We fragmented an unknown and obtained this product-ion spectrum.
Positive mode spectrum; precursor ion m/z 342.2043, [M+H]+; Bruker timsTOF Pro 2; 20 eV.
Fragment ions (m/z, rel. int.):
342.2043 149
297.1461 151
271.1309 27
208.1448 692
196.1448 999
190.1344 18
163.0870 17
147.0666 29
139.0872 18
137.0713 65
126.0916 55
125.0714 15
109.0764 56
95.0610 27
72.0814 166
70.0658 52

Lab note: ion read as [M+H]+, so M = 342.2043 - 1.0073 = 341.1970 Da.
formula_candidates=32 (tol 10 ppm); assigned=C17H23N7O; error=+1.8 ppm; rdbe=10
Peak-by-peak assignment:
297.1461 C15H17N6O+, loss of dimethylamine or ethylamine (C2H7N)
208.1448 C11H18N3O+, loss of C6H6N4
196.1448 C10H18N3O+, loss of C7H6N4
137.0713 C7H9N2O+, loss of C10H15N5
126.0916 C7H12NO+, loss of C10H12N6
109.0764 C6H9N2+, loss of C11H15N5O
72.0814 C4H10N+, loss of C13H14N6O
70.0658 C4H8N+, loss of C13H16N6O
Everything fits CCN1CCOC(CNc2nc(C)cc(C#N)n2)C1c1cnn(C)c1, a C17H23N7O molecule.
